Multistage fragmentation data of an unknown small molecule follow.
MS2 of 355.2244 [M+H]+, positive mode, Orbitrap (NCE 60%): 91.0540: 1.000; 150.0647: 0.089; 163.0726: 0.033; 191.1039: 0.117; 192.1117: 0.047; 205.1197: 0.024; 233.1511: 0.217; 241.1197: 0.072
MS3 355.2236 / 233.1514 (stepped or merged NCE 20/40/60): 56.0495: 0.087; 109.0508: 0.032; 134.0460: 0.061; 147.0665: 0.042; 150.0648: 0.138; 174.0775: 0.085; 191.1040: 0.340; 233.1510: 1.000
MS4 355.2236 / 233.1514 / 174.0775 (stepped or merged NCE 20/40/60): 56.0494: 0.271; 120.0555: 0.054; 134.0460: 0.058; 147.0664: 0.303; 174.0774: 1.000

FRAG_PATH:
C19H27N6O+, minus C8H10O gives C11H17N6+, minus C3H9N gives C8H8N5+
FORMULA: C19H26N6O
NP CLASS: Alkaloids / Pseudoalkaloids
SMILES: CCC(CO)Nc1nc(NCc2ccccc2)c2ncn(C(C)C)c2n1
NAME: roscovitine
